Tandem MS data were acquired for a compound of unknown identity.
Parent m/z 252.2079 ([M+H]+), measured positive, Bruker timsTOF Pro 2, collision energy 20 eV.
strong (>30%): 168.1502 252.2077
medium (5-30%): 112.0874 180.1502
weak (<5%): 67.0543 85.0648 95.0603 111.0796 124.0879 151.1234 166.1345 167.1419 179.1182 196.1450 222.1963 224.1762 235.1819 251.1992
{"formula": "C14H25N3O", "smiles": "CCc1c(NC2CCOCC2)cnn1CC(C)C"}
